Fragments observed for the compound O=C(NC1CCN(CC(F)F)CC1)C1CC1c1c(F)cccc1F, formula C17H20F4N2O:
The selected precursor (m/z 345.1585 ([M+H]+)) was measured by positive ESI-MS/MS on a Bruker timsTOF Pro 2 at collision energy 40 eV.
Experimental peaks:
strong (>30%): 127.0362 133.0456 148.0941 [C7H12F2N+] 153.0519 181.0466 [C10H7F2O+]
medium (5-30%): 94.0472 [C3H6F2N+] 120.0629 [C5H8F2N+] 151.0362
CCS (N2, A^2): 178.3
